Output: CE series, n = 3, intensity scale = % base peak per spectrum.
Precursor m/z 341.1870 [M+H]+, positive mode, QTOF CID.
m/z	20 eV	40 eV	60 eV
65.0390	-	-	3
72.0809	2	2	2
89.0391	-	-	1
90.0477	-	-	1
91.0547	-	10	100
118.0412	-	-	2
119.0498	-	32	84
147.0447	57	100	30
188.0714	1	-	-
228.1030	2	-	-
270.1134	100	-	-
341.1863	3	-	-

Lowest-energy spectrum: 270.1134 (C16H16NO3+) on top. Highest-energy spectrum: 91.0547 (C7H7+) on top.
{"formula": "C20H24N2O3", "smiles": "c1(C(=O)NCC(c2ccc(C)o2)N2CCCC2)ccc2c(c1)COC2"}
